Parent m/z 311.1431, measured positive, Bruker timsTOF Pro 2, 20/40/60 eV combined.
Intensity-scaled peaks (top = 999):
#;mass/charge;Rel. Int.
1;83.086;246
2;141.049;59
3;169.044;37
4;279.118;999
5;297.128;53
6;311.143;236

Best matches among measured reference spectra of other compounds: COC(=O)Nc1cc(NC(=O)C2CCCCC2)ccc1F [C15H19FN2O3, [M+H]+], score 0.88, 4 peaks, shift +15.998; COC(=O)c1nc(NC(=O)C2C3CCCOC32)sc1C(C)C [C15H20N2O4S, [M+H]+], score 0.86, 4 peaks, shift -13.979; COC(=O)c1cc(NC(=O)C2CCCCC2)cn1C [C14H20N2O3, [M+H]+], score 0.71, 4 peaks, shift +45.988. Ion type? [M+H]+. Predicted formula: C15H22N2O3S. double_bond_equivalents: 6. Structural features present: ester, amide, methoxy, thiazole. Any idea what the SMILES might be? O(C)C(=O)c1nc(NC(=O)C2(C)CCCC2)sc1C(C)C.
